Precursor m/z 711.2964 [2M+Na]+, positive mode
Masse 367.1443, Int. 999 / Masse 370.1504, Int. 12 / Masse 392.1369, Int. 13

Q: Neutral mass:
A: 344.1536
Q: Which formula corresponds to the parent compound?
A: C19H21FN2O3
Q: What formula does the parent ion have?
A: C38H42F2N4NaO6+
Q: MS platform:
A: Bruker timsTOF Pro 2
Q: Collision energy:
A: 20 eV
Q: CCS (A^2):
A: 252.6
